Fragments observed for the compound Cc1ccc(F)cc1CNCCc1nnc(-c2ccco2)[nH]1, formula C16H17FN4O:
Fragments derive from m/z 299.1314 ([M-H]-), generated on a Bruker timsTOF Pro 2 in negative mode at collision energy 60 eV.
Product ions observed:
79.0186|833 / 92.0150|26 / 92.0506|66 / 94.0298|257 / 105.0342|51 / 119.0369|38
119.0491|187 / 120.0567|1000 "C6H6N3-" / 132.0569|217 "C7H6N3-" / 133.0274|25 "C6H3N3O-" / 147.0442|446 "C7H5N3O-" / 148.0520|178 "C7H6N3O-"
160.0518|313 "C8H6N3O-"
Collision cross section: 174.1
